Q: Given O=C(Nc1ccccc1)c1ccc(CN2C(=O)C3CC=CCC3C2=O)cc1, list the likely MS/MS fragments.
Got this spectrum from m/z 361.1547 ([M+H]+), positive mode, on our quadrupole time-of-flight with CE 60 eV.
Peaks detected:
77.0388,41 C6H5+; 79.0544,57 C6H7+; 89.0386,45 C7H5+; 90.0467,73 C7H6+; 106.0657,26 C7H8N+; 107.0496,45 C7H7O+; 118.0417,64 C8H6O+; 132.0451,100 C8H6NO+; 134.0608,17 C8H8NO+; 146.0609,34 C9H8NO+; 158.0605,14 C10H8NO+; 182.0969,26 C13H12N+; 186.0562,39 C11H8NO2+; 214.0510,63 C12H8NO3+; 268.0972,35 C16H14NO3+
Collision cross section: 195.4
